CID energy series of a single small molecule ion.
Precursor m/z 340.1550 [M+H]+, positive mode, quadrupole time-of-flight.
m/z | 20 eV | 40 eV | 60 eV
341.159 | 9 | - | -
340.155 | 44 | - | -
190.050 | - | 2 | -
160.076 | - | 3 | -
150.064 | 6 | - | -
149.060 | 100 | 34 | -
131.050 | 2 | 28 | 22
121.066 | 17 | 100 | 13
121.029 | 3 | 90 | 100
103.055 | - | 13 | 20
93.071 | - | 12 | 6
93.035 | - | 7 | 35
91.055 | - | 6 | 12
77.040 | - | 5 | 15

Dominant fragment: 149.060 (C9H9O2+) at low energy, 121.029 (C7H5O2+) at high energy.
1. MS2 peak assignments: 149.060 C9H9O2+; 131.050 C9H7O+; 121.066 C8H9O+; 121.029 C7H5O2+; 103.055 C8H7+; 93.071 C7H9+; 93.035 C6H5O+; 91.055 C7H7+
2. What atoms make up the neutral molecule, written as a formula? C20H21NO4
3. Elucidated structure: CCOc1ccccc1C(=O)N1CCCc2c(C(=O)OC)cccc21
